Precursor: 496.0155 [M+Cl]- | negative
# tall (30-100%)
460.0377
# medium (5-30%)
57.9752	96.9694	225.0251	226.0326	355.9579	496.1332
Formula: C18H15N5O6S2
Fragments: 460.0377 C18H14N5O6S2-
Smiles: COc1nccnc1NS(=O)(=O)c1ccc(NC(=O)C=Cc2ccc([N+](=O)[O-])s2)cc1
Name: Necrosulfonamide
Instrument: Orbitrap ID-X
Collision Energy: stepped or merged NCE 15/20/60
